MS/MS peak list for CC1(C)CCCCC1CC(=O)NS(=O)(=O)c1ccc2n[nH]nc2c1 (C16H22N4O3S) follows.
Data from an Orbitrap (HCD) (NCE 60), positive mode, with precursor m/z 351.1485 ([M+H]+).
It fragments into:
strong (>30%): 199.028
medium (5-30%): 69.070 80.049 118.040 119.048 136.050 212.082 228.114
